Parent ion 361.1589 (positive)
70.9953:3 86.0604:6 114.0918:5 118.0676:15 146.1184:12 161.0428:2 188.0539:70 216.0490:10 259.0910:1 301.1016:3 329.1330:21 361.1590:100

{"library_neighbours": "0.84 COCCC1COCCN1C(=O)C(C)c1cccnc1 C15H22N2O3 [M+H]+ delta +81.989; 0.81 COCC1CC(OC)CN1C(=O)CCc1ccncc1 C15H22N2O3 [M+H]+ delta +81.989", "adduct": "[M+H]+", "candidate_formulas": "C19H24N2O3S (+2.4 ppm), C19H21FN2O4 (+8.6 ppm), C16H26ClFN4S (-9.6 ppm); 86 CHNOPSFCl formulas within 10 ppm", "formula": "C19H24N2O3S", "neutral_losses": "CH4O (methanol) to 329.1330", "smiles": "COCCC1COCCN1C(=O)Cc1csc(-c2ccc(C)cc2)n1", "instrument": "Bruker timsTOF Pro 2", "collision_energy": "stepped 20/40/60 eV", "ccs": "188.3"}
